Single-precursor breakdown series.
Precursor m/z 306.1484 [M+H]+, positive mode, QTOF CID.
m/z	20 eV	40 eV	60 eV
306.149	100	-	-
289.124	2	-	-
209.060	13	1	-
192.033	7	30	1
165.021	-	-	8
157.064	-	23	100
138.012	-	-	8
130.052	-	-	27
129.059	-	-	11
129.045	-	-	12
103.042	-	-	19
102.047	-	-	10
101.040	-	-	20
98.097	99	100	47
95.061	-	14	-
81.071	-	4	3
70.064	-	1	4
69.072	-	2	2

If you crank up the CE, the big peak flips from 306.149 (C15H21ClN5+) to 157.064 (C9H7N3+).
Interpreted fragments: 209.060 C9H10ClN4+, 192.033 C9H7ClN3+, 157.064 C9H7N3+, 129.059 C9H7N+, 129.045 C8H5N2+, 103.042 C7H5N+, 98.097 C6H12N+, 95.061 C5H7N2+. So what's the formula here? C15H20ClN5. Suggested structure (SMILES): CC1CC(NCc2ccc(Cl)cc2-n2cncn2)CCN1. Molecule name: N-{[4-chloro-2-(1H-1,2,4-triazol-1-yl)phenyl]methyl}-2-methylpiperidin-4-amine.
